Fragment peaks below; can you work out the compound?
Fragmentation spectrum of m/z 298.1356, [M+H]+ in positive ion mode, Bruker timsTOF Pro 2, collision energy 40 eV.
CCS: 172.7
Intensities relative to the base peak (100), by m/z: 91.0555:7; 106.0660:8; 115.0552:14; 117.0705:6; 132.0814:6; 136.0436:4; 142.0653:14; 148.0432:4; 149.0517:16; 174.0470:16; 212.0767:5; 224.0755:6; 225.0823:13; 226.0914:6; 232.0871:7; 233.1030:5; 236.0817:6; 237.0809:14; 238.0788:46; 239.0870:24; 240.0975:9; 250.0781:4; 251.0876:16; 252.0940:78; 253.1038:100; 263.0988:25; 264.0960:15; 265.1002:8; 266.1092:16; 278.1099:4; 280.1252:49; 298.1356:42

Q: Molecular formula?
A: C17H16FN3O
Q: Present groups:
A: alcohol; aniline nitrogen; benzene ring; pyrimidine; aryl fluoride
Q: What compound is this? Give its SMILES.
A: OCCCc1cccc(Nc2ncnc3c(F)cccc23)c1
